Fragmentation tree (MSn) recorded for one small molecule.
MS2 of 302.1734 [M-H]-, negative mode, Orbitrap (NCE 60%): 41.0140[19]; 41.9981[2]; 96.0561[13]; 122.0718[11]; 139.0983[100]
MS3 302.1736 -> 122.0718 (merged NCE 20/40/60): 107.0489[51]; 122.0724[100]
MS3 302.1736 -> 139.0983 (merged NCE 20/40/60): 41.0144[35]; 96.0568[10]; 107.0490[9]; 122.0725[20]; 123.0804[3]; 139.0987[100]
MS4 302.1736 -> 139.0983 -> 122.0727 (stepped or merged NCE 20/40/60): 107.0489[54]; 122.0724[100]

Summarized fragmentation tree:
C14H20N7O- -(C8H12N4O)-> C6H8N3-
C14H20N7O- -(C8H9N3O)-> C6H11N4- -(H3N)-> C6H8N3-
Formula: C14H21N7O
Smiles: CCc1nc(C(C)NC(=O)NC2CCCc3cn[nH]c32)n[nH]1
